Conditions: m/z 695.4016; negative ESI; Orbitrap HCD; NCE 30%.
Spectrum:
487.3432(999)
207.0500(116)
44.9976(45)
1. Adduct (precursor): [M+HCOO]-
2. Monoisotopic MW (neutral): 650.4030
3. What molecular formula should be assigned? C36H58O10
4. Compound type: Prenol lipids / Terpene glycosides
5. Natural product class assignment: Terpenoids > Triterpenoids > Ursane and Taraxastane triterpenoids
6. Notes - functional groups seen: ester, alcohol, glycoside
7. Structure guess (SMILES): CC1CCC2(C(=O)OC3OC(CO)C(O)C(O)C3O)CCC3(C)C(=CCC4C5(C)CCC(O)C(C)(CO)C5CCC43C)C2C1(C)O
8. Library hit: Pedunculoside
9. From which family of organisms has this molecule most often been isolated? Aquifoliaceae
